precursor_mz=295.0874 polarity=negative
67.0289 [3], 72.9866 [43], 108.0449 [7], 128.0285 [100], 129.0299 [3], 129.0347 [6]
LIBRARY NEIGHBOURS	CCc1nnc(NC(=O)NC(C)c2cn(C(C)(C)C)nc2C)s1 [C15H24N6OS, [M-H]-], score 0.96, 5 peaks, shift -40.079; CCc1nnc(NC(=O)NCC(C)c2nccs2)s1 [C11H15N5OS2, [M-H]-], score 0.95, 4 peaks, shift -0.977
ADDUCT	[M-H]-
FORMULA	C12H16N4O3S
FRAGMENTS	128.0285 C4H6N3S-; 108.0449 C6H6NO-; 67.0289 C3H3N2-
SMILES	N(C(=O)NC(COC)c1ccco1)c1nnc(CC)s1
INSTRUMENT	Bruker timsTOF Pro 2
COLLISION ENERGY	40 eV
CCS	173.9
